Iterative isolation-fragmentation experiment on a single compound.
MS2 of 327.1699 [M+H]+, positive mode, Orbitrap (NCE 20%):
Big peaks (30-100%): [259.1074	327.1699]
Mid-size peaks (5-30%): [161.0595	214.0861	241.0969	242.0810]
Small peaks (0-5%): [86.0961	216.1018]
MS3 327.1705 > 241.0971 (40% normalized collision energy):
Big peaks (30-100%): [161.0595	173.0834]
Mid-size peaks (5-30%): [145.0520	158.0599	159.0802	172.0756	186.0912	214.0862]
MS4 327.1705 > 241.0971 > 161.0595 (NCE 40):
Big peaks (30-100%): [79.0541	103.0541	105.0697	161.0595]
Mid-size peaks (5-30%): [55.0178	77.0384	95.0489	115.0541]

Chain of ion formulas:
C19H23N2O3+ -(C5H10O)-> C14H13N2O2+
formula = C19H22N2O3
smiles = CC1Cc2cc(-c3cc(CC(=O)NC4CCCC4)no3)ccc2O1
